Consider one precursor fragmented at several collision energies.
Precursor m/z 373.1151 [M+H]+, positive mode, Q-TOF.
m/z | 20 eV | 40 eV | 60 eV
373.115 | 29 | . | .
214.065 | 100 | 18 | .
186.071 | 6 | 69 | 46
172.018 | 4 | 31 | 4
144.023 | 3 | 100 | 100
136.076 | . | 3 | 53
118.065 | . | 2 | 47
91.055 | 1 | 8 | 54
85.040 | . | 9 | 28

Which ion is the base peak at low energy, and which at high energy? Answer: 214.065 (C8H12N3O2S+) and 144.023 (C4H6N3OS+), respectively.
{"formula": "C15H18F2N4O3S", "smiles": "CCCn1c(O)nnc1SC(C)C(=O)Nc1ccc(OC(F)F)cc1"}
